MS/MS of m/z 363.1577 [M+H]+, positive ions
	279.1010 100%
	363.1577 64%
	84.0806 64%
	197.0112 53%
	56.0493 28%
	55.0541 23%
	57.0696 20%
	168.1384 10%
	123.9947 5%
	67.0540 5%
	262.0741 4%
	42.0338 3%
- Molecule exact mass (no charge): 362.1510
- Formula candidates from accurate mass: C18H23ClN4O2 (-1.5 ppm), C11H20ClFN10O (+2.8 ppm), C19H18N6O2 (+3.6 ppm), C12H28Cl2N4O4 (+4.6 ppm); 45 CHNOPSFCl formulas within 5 ppm
- Formula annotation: C18H23ClN4O2
- Which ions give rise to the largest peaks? 279.1010 C13H16ClN4O+, 84.0806 C5H10N+, 57.0696 C4H9+, 56.0493 C3H6N+, 55.0541 C4H7+
- Characteristic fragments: 84.0806 = tetrahydropyridinium (piperidine type), 57.0696 = butyl cation
- Which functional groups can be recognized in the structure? amide, pyridine, piperidine, pyrazole, aryl chloride
- Give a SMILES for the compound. CC(C)CC(=O)N1CCC(NC(=O)c2cc3cc(Cl)ccn3n2)CC1
- MS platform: Orbitrap ID-X, MSn scans merged into one pseudo-MS2
- CE: stepped or merged NCE 15/20/40/60
